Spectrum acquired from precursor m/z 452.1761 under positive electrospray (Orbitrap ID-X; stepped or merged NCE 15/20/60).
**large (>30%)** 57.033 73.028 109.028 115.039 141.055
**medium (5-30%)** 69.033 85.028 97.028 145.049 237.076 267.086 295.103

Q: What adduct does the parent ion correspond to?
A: [M+NH4]+
Q: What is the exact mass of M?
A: 434.1424
Q: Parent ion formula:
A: C18H30NO12+
Q: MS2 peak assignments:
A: 267.086 C13H15O6+; 141.055 C7H9O3+; 115.039 C5H7O3+; 109.028 C6H5O2+; 85.028 C4H5O2+; 73.028 C3H5O2+; 69.033 C4H5O+; 57.033 C3H5O+
Q: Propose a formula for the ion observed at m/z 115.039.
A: C5H7O3+
Q: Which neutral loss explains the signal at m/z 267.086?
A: C5H15NO6
Q: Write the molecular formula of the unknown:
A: C18H26O12
Q: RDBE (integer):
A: 6
Q: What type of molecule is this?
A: Carbohydrates and carbohydrate conjugates
Q: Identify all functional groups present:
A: phenol; alcohol; methoxy; glycoside; benzene ring
Q: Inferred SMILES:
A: COc1cc(OC2OC(COC3OCC(O)C(O)C3O)C(O)C(O)C2O)ccc1O
Q: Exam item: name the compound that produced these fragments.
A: 2-(4-Hydroxy-3-methoxyphenoxy)-6-[(3,4,5-trihydroxyoxan-2-yl)oxymethyl]oxane-3,4,5-triol
Q: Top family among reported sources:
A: Asteraceae
